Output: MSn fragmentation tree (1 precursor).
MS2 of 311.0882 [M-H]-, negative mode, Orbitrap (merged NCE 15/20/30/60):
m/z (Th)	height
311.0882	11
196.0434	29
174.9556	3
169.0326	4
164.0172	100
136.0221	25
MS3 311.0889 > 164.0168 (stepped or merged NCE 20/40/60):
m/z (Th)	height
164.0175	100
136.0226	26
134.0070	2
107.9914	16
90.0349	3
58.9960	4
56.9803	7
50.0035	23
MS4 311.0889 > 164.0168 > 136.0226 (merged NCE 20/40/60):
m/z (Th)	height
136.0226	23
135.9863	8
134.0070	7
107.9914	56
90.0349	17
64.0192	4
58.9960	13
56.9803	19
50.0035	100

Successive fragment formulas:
C14H19N2O2S2- -(C6H13NOS)-> C8H6NOS- -(CO)-> C7H6NS-
{"formula": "C14H20N2O2S2", "smiles": "CCCCNC(=S)Nc1sc2c(c1C(=O)OC)CCC2"}
